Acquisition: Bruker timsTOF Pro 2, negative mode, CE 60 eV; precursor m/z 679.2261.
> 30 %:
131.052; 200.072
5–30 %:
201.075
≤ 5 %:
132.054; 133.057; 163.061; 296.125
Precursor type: [2M-H]-. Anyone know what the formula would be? C17H16N4O4. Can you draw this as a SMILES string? O=C(c1oc2ccccc2c1C)N1Cc2nnc(C)n2CC1C(=O)O.
